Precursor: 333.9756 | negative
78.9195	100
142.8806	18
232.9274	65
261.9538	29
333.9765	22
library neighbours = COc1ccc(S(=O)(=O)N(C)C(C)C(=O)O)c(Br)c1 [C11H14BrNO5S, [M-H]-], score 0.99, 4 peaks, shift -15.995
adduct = [M-H]-
formula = C11H14BrNO4S
precursor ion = C11H13BrNO4S-
fragments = 261.9538 C8H9BrNO2S-; 232.9274 C7H6BrO2S-; 78.9195 Br-
groups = carboxylic acid; sulfonamide; benzene ring; aryl bromide
smiles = Cc1ccc(Br)c(S(=O)(=O)N(C)C(C)C(=O)O)c1
instrument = Bruker timsTOF Pro 2
collision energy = stepped 20/40/60 eV
ccs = 161.9
